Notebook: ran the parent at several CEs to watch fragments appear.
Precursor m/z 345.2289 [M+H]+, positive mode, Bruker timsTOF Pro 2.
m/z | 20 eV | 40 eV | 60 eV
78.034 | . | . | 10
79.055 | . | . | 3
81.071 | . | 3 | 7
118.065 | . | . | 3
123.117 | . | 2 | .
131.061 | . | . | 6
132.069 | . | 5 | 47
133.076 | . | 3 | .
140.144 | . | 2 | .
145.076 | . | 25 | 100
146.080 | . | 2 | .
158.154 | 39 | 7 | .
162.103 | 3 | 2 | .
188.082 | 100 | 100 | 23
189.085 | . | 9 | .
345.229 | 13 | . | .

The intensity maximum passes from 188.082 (C10H10N3O+) at low energy to 145.076 (C9H9N2+) at high energy.
{"formula": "C19H28N4O2", "smiles": "N(CCc1cn2ccccc2n1)C(=O)N1CCCC1(CO)CC(C)C"}
